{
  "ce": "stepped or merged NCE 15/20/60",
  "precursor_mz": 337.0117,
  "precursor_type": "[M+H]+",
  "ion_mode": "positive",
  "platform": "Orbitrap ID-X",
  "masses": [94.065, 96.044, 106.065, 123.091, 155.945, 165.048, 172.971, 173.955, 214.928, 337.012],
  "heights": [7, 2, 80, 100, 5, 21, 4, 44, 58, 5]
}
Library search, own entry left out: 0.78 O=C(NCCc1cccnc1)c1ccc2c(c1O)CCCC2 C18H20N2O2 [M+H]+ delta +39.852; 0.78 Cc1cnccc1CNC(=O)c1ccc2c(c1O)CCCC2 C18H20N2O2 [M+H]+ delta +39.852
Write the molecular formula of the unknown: C13H13BrN4S
Q: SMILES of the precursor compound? SC(=NCCc1ccccn1)Nc1ccc(Br)cn1
